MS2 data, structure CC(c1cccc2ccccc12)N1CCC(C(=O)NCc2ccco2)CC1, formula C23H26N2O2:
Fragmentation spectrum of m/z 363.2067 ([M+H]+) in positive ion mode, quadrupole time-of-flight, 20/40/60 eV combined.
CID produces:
above 30% of base peak	155.0863
5-30%	112.0763, 153.0706, 154.0780, 209.1292, 363.2072
below 5%	115.0548, 127.0549, 128.0625, 129.0704
